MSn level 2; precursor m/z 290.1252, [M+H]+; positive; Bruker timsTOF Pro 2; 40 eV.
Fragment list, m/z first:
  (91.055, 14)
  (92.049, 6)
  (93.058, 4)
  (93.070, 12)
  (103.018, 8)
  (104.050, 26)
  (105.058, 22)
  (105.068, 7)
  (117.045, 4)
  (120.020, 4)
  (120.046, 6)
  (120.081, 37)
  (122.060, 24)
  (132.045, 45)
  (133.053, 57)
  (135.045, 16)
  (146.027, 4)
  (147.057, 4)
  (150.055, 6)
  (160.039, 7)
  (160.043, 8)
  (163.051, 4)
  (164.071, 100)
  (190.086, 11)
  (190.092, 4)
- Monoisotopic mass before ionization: 289.1175
- Precursor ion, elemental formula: C13H16N5O3+
- Exercise: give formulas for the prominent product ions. 164.071 C9H10NO2+, 135.045 C8H7O2+, 132.045 C8H6NO+, 122.060 C7H8NO+, 120.081 C8H10N+, 105.058 C7H7N+, 104.050 C7H6N+, 91.055 C7H7+
- m/z 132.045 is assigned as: C8H6NO+
- For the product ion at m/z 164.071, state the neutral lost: C4H6N4O
- Empirical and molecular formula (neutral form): C13H15N5O3
- What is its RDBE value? 9
- Groups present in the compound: ester, amide, methoxy, benzene ring
- Proposed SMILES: CCc1nnnn1CC(=O)Nc1ccc(C(=O)OC)cc1
